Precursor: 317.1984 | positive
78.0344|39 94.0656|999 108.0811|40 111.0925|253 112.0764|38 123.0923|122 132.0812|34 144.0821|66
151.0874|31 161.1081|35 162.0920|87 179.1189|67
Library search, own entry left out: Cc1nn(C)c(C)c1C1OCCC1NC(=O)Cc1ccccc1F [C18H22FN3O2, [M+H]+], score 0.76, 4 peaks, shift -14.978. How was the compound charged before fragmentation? [M+H]+. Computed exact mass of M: 316.1899. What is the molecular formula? C17H24N4O2. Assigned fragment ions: 179.1189 C10H15N2O+, 162.0920 C10H12NO+, 144.0821 C10H10N+, 123.0923 C7H11N2+, 111.0925 C6H11N2+, 108.0811 C7H10N+, 94.0656 C6H8N+, 78.0344 C5H4N+. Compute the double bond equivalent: 8. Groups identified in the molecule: amide; pyrazole. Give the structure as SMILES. Cc1nn(C)c(C)c1C1OCCC1NC(=O)C(C)n1cccc1. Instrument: Bruker timsTOF Pro 2. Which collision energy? 40 eV. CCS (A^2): 176.3.
